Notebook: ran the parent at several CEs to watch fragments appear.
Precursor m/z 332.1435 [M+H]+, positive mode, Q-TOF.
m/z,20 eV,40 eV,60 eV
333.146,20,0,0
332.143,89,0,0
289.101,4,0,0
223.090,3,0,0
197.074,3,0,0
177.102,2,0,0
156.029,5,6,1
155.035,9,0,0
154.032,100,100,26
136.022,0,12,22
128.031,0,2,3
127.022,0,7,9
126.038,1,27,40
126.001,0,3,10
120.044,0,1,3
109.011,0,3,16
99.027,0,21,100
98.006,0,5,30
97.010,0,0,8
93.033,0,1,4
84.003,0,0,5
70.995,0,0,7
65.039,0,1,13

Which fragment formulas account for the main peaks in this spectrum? 154.032 C7H8NOS+; 136.022 C7H6NS+; 126.038 C6H8NS+; 109.011 C6H5S+; 65.039 C5H5+
What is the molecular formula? C17H21N3O2S
Identify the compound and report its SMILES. CC(C)c1ncsc1C(=O)N1CCN(c2ccccc2O)CC1
